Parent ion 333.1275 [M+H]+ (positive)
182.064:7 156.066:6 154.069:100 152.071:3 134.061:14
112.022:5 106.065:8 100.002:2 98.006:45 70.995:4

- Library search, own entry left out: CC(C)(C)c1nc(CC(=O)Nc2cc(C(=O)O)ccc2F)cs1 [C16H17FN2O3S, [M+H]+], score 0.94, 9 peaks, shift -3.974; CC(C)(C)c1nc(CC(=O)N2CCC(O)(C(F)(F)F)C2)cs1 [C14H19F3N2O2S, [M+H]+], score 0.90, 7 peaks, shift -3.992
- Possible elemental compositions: C17H20N2O3S (+2.3 ppm), C14H19ClF2N4O (-4.0 ppm), C18H21O4P (+7.5 ppm); 74 CHNOPSFCl formulas within 10 ppm
- what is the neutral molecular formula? C17H20N2O3S
- Deduce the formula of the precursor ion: C17H21N2O3S+
- Main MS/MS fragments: 182.064 C9H12NOS+; 154.069 C8H12NS+; 134.061 C8H8NO+; 106.065 C7H8N+; 98.006 C4H4NS+
- Structure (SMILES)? Cc1ccc(C(=O)O)cc1NC(=O)Cc1csc(C(C)(C)C)n1
- Proposed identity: 3-[2-(2-tert-butyl-1,3-thiazol-4-yl)acetamido]-4-methylbenzoic acid
- Instrument: Bruker timsTOF Pro 2
- Which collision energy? 40 eV
- Collision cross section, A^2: 182.6
